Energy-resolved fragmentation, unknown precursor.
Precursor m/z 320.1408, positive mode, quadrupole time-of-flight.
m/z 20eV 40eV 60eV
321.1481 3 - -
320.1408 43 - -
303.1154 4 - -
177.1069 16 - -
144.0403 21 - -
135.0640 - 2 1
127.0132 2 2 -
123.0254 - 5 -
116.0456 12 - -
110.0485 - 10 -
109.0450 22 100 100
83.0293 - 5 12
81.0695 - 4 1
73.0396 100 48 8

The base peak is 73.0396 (C2H5N2O+) when the collision energy is low and 109.0450 (C7H6F+) when it is high.
adduct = [M+H-NH3]+
formula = C16H21FN4O3
smiles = NC(=O)C(NC(=O)NCC1(c2ccc(F)cc2)CCCC1)C(N)=O
